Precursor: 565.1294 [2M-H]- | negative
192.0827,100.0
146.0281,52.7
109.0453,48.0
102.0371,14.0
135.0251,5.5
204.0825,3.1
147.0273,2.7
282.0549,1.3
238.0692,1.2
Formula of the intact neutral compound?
C13H14FNO3S
Main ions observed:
192.0827 C11H11FNO-; 146.0281 C5H8NO2S-; 109.0453 C7H6F-
What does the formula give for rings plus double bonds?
7
Structure, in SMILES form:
O=C(Cc1ccc(F)cc1)NC1(C(=O)O)CCSC1
MS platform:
Bruker timsTOF Pro 2
CE:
60 eV
Collision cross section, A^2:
242.2
